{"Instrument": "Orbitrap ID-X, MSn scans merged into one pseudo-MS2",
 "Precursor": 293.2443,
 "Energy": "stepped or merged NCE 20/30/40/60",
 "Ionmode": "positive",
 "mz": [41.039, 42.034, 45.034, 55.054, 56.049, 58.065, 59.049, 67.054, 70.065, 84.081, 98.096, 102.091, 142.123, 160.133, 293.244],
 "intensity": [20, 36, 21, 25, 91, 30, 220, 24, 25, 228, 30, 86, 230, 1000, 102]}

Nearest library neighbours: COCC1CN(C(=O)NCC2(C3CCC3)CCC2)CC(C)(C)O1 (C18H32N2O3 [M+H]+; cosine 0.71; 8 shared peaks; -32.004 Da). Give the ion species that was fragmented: [M+H]+. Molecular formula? C14H32N2O4. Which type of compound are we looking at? Organonitrogen compounds / Amines. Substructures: alcohol; tertiary amine. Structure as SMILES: OC(C)CN(CCN(CC(C)O)CC(C)O)CC(C)O.
